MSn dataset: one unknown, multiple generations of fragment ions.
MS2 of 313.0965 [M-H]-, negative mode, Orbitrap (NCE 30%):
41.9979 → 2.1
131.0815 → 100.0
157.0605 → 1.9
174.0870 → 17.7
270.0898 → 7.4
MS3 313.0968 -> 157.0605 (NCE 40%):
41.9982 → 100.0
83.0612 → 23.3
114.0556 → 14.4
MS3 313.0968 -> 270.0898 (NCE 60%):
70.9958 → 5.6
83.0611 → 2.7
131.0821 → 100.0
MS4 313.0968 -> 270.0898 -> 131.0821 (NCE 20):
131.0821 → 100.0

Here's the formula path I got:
C12H17N4O4S- -(CHNO)-> C11H16N3O3S- -(C6H5NOS)-> C5H11N2O2-
Q: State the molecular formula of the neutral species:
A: C12H18N4O4S
Q: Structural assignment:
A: Cc1nc(CC(=O)NC(CCCNC(N)=O)C(=O)O)cs1
